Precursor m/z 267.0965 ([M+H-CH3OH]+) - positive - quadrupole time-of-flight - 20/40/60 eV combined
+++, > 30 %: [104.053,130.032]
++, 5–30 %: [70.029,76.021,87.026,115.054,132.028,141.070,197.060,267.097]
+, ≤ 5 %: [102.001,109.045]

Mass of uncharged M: 298.1151. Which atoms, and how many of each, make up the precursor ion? C13H16FN2OS+. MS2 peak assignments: 130.032 C5H8NOS+, 104.053 C4H10NS+, 76.021 C2H6NS+. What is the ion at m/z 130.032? C5H8NOS+. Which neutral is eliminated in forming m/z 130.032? C8H8FN. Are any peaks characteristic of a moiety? 109.045 = fluorobenzyl. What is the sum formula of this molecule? C14H19FN2O2S. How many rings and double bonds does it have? 6. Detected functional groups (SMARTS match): methoxy, urea, thioether, benzene ring, aryl fluoride. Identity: N-[2-(4-fluorophenyl)-2-methoxyethyl]thiomorpholine-4-carboxamide. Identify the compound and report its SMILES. COC(CNC(=O)N1CCSCC1)c1ccc(F)cc1.
